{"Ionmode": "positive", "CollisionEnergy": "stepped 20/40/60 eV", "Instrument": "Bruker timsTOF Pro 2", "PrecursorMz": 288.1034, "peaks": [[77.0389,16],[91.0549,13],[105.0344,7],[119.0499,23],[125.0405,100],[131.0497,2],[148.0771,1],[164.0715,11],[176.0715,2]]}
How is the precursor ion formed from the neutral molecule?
[M+H]+
What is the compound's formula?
C16H14FNO3
Deduced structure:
O=C(NCc1ccc(O)c(F)c1)C1COc2ccccc21
